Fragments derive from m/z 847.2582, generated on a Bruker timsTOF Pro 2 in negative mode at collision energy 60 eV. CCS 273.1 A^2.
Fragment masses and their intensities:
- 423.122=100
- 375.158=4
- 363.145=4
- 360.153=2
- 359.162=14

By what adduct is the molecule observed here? [2M-H]-. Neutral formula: C20H20N6O3S. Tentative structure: CN1CCN(C(=O)c2nc3n(n2)-c2ccccc2S(=O)(=O)N3)C(c2ccccc2)C1.
